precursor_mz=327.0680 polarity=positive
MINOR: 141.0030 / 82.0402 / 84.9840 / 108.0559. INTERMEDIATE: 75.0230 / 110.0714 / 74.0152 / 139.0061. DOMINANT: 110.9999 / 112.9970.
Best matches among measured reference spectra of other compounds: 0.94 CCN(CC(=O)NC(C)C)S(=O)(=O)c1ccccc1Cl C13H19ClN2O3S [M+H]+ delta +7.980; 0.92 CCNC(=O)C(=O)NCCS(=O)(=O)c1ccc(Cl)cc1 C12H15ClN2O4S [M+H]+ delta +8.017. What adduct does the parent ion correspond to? [M+H]+. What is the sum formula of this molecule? C13H15ClN4O2S. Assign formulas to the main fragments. 110.9999 C6H4Cl+, 110.0714 C5H8N3+, 75.0230 C6H3+. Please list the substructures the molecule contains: sulfonamide; benzene ring; aryl chloride. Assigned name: 2-chloro-N-[2-(3-cyclopropyl-4H-1,2,4-triazol-4-yl)ethyl]benzene-1-sulfonamide. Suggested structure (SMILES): O=S(=O)(NCCn1cnnc1C1CC1)c1ccccc1Cl. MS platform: Bruker timsTOF Pro 2. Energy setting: 60 eV. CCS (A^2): 168.2.
